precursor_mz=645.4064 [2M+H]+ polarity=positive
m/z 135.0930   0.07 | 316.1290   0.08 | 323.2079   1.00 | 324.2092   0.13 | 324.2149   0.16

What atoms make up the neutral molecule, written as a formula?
C16H26N4O3
Q: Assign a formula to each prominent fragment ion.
323.2079 C16H27N4O3+, 135.0930 C8H11N2+
What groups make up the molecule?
alcohol, methoxy, urea, pyrrolidine, pyrazole
Write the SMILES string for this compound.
COC1CN(C(=O)NCc2c(C3CC3)cnn2C)C(C)(CO)C1
MS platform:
Bruker timsTOF Pro 2
CE:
20 eV
Collision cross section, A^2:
251.0
